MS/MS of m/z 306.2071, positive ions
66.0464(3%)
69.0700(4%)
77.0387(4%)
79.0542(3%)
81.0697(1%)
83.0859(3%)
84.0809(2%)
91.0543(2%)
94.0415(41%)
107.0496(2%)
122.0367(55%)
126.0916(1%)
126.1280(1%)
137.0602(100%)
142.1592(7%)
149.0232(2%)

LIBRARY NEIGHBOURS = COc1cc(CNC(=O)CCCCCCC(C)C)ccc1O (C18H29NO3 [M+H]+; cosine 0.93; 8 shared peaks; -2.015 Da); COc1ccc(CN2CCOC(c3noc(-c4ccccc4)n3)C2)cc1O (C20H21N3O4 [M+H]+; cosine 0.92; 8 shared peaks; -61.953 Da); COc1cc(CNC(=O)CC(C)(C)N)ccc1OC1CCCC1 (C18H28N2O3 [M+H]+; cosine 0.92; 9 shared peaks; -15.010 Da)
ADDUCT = [M+H]+
FORMULA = C18H27NO3
FRAGMENTS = 137.0602 C8H9O2+; 122.0367 C7H6O2+; 94.0415 C6H6O+
GROUPS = amide, phenol, methoxy, benzene ring, piperidine
SMILES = COc1ccc(CC(=O)N2CCCC(C(C)(C)C)C2)cc1O
INSTRUMENT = Bruker timsTOF Pro 2
COLLISION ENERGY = 60 eV
CCS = 178.5
